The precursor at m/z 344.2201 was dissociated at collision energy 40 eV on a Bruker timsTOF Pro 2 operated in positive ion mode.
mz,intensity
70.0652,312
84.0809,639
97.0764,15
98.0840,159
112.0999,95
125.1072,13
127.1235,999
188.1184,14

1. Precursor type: [M+H]+
2. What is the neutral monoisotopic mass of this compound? 343.2121
3. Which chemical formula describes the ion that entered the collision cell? C17H26N7O+
4. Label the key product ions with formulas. 127.1235 C7H15N2+, 84.0809 C5H10N+, 70.0652 C4H8N+
5. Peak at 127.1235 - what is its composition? C7H15N2+
6. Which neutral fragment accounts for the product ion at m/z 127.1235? C10H11N5O
7. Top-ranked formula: C17H25N7O
8. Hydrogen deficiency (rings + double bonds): 9
9. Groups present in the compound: amide; tertiary amine; benzene ring; piperazine
10. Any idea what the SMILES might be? Cc1ccc(NC(=O)C(C)N2CCN(C)CC2)cc1-n1nnnc1C
11. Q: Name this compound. N-[4-methyl-3-(5-methyl-1H-1,2,3,4-tetrazol-1-yl)phenyl]-2-(4-methylpiperazin-1-yl)propanamide
